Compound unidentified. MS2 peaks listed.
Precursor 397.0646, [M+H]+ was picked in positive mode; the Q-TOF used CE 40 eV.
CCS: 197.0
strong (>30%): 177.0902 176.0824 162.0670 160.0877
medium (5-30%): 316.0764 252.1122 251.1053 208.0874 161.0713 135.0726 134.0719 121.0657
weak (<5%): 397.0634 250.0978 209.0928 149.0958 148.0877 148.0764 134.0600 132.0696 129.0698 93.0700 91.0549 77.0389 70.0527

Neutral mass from [M+H]+: 397.0646 - 1.0073 = 396.0573 Da.
234 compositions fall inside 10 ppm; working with C15H16N4O5S2 (+2.8 ppm; RDBE 10).
Assigned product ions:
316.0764 C15H14N3O3S+, loss of H3NO2S
176.0824 C9H10N3O+, loss of C6H7NO4S2
162.0670 C8H8N3O+, loss of C7H9NO4S2
161.0713 C9H9N2O+, loss of C6H8N2O4S2
160.0877 C9H10N3+, loss of C6H7NO5S2
148.0877 C8H10N3+, loss of C7H7NO5S2
134.0719 C7H8N3+, loss of C8H9NO5S2
77.0389 C6H5+, loss of C9H12N4O5S2; phenyl
These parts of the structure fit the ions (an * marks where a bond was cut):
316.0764 *c1ccc(S(=O)(=O)Nc2[nH]nc(-c3ccc(C)o3)c2C)cc1
176.0824 *Nc1[nH]nc(-c2ccc(C)o2)c1C
161.0713 *c1[nH]nc(-c2ccc(C)o2)c1C
77.0389 *c1ccc(*)cc1
The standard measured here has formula C15H16N4O5S2 and structure c1cc(S(=O)(=O)Nc2[nH]nc(-c3ccc(C)o3)c2C)ccc1S(N)(=O)=O.
